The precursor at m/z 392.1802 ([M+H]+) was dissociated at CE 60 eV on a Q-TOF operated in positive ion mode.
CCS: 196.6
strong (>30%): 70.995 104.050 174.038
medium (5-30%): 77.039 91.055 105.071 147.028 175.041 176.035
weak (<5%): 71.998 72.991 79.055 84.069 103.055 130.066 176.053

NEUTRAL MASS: 391.1718
PRECURSOR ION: C23H26N3OS+
FRAGMENTS: 176.053 C10H10NS+, 174.038 C10H8NS+, 105.071 C8H9+, 91.055 C7H7+, 77.039 C6H5+
DIAGNOSTIC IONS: 91.055 = benzyl/tropylium; 77.039 = phenyl
FORMULA: C23H25N3OS
RDBE: 13
GROUPS: amide; tertiary amine; benzene ring; piperazine; thiazole
NAME: 3-phenyl-1-{4-[(2-phenyl-1,3-thiazol-4-yl)methyl]piperazin-1-yl}propan-1-one
SMILES: O=C(CCc1ccccc1)N1CCN(Cc2csc(-c3ccccc3)n2)CC1
